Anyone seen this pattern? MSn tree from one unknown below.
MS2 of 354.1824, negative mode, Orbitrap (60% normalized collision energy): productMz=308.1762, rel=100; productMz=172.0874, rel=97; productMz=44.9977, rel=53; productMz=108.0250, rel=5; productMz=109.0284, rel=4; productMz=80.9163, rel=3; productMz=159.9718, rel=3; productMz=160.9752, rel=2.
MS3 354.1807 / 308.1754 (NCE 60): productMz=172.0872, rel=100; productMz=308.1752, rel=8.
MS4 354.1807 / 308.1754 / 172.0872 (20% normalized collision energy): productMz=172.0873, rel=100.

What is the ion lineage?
C20H24N3O3-, minus CH2O2 gives C19H22N3O-, minus C9H12O gives C10H10N3-
1. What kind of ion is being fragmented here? [M+HCOO]-
2. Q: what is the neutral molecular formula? C19H23N3O
3. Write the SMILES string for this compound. Cc1nc2ccc(NC(=O)CC3CC4CCC3C4)cc2nc1C
